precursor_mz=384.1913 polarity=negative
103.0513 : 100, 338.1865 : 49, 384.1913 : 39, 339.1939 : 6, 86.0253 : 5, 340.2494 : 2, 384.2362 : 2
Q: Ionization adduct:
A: [M+HCOO]-
Q: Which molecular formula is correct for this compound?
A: C20H25N3O2
Q: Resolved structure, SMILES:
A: O=C(NCCO)NC1CN(Cc2ccccc2)CC1c1ccccc1
Q: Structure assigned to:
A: 1-[(3S,4R)-1-benzyl-4-phenylpyrrolidin-3-yl]-3-(2-hydroxyethyl)urea
Q: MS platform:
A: Bruker timsTOF Pro 2
Q: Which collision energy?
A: 20 eV
Q: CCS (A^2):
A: 199.8
